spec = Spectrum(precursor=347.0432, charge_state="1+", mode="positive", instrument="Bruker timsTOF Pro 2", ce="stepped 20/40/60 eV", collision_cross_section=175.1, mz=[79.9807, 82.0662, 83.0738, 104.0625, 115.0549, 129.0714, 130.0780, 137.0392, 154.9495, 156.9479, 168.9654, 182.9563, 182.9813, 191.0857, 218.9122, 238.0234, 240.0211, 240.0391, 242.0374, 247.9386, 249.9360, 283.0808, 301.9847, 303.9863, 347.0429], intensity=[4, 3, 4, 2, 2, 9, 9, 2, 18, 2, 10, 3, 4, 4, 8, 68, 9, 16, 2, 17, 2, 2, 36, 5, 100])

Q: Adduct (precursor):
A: [M+H]+
Q: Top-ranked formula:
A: C13H19BrN2O2S
Q: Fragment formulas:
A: 301.9847 C11H13BrNO2S+; 238.0234 C11H13BrN+; 154.9495 C6H4Br+
Q: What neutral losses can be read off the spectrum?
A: C2H7N (dimethylamine or ethylamine) to 301.9847
Q: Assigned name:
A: 4-(4-bromophenyl)-N-ethylpiperidine-1-sulfonamide
Q: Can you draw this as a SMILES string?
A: CCNS(=O)(=O)N1CCC(c2ccc(Br)cc2)CC1
